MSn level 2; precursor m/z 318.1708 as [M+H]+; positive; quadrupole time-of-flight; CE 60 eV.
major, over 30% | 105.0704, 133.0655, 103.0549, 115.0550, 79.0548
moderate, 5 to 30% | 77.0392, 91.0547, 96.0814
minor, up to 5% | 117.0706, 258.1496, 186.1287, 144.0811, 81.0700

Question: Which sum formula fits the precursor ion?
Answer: C18H24NO4+
Question: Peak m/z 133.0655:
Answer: C9H9O+
Question: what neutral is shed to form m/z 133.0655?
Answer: C9H15NO3
Question: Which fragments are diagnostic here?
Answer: 91.0547 = benzyl/tropylium, 77.0392 = phenyl
Question: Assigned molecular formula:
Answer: C18H23NO4
Question: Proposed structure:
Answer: O=C(O)CCC1CCCN(C(=O)C2OCCc3ccccc32)C1
